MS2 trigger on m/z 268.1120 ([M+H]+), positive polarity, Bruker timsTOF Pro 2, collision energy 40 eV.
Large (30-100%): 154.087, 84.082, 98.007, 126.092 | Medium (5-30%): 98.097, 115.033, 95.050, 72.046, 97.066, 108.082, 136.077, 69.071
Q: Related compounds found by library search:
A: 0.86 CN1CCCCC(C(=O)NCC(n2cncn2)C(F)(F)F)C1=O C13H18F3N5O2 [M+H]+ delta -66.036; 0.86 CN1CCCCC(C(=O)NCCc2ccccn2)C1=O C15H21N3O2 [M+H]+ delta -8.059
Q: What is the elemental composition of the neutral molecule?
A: C12H17N3O2S
Q: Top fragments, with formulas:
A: 154.087 C8H12NO2+, 126.092 C7H12NO+, 98.097 C6H12N+, 98.007 C4H4NS+, 84.082 C5H10N+
Q: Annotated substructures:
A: amide; lactam; thiazole
Q: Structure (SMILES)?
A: CN1CCCCC(C(=O)NCc2nccs2)C1=O
